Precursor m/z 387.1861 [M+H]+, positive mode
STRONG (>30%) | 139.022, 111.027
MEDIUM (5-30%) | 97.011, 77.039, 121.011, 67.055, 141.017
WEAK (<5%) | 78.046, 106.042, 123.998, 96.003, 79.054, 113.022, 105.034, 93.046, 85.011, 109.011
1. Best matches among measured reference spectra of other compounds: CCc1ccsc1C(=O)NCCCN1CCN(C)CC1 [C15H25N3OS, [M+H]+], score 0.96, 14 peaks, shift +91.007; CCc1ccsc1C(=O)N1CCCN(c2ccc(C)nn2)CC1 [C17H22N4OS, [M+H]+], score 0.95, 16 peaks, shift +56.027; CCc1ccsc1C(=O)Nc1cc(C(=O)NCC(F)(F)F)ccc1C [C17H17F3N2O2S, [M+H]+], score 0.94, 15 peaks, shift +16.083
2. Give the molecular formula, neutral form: C20H26N4O2S
3. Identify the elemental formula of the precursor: C20H27N4O2S+
4. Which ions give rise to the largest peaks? 139.022 C7H7OS+, 121.011 C7H5S+, 111.027 C6H7S+, 97.011 C5H5S+, 77.039 C6H5+
5. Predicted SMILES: CCc1ccsc1C(=O)N1CCCC(N(Cc2cncnc2)C(C)=O)CC1
6. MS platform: Bruker timsTOF Pro 2
7. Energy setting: 60 eV
8. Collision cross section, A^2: 191.2
